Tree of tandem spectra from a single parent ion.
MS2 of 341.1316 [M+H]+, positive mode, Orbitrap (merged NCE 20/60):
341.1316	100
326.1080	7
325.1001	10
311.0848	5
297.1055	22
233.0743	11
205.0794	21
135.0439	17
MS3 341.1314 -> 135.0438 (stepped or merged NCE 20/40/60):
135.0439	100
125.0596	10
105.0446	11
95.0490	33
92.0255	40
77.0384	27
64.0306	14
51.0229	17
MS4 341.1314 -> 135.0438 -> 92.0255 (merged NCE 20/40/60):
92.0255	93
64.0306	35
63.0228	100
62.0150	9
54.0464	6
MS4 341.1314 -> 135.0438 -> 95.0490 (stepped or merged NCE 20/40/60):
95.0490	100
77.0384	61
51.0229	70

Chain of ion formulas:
C19H21N2O2S+ -(C11H14N2S)-> C8H7O2+ -(C2H3O)-> C6H4O+
C19H21N2O2S+ -(C11H14N2S)-> C8H7O2+ -(C2O)-> C6H7O+
1. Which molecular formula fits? C19H20N2O2S
2. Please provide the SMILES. CCc1c(C)nc2sc(C(=O)c3ccc(OC)cc3)c(N)c2c1C
